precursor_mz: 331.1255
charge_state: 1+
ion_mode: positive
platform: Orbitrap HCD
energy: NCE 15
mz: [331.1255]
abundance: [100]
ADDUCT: [M+H]+
FORMULA: C13H22N4O2S2
